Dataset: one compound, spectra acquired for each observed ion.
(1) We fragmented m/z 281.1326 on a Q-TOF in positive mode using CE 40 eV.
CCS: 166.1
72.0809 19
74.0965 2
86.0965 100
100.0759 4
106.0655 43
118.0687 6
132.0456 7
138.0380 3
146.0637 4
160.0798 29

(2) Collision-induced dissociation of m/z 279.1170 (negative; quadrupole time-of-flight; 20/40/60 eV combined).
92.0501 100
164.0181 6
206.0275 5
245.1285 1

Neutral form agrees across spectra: 280.1253 from 281.1326 as [M+H]+; 280.1243 from 279.1170 as [M-H]-.
1. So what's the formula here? C14H20N2O2S
2. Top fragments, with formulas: from the [M+H]+ precursor, 160.0798 C7H14NOS+; 132.0456 C8H6NO+; 106.0655 C7H8N+; 86.0965 C5H12N+; 72.0809 C4H10N+
3. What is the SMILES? CCN(CC)C(=O)CSCC(=O)Nc1ccccc1
